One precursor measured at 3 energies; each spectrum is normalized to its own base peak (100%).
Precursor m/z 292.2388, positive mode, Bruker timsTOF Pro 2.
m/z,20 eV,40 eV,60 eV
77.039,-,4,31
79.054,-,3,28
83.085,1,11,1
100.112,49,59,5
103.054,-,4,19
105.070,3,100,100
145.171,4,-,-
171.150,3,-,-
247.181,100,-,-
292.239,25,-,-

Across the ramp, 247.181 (C15H23N2O+) is the base peak at the low end and 105.070 (C8H9+) at the high end.
Adduct	[M+H]+
Formula	C17H29N3O
Smiles	N(CC(CC)(CC)N(C)C)C(=O)NCc1ccc(C)cc1
